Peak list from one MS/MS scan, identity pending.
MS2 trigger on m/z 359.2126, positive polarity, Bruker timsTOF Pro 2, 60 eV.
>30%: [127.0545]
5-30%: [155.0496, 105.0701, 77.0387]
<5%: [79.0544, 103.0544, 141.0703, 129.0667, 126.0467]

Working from [M+H]+: M = 359.2126 - 1.0073 = 358.2053 Da.
Of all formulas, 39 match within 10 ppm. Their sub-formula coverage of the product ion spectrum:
C24H26N2O +2.3 ppm, 99%
C22H31O2P -2.4 ppm, 99%
C23H31ClO -2.8 ppm, 99%
Candidates C24H26N2O and C22H31O2P share identical fragment coverage; final call C24H26N2O (+2.3 ppm, RDBE 13).
Top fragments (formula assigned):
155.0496 C11H7O+, loss of C13H20N2
127.0545 C10H7+, loss of C14H20N2O
105.0701 C8H9+, loss of C16H18N2O
103.0544 C8H7+, loss of C16H20N2O
79.0544 C6H7+, loss of C18H20N2O
77.0387 C6H5+, loss of C18H22N2O; phenyl
Which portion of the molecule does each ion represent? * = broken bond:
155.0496 *C(=O)c1ccc2ccccc2c1
127.0545 *c1ccc2ccccc2c1
105.0701 *CCc1ccccc1
103.0544 *CCc1ccccc1
Spectrum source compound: C(CN1CCC(CNC(=O)c2ccc3ccccc3c2)C1)c1ccccc1, C24H26N2O.
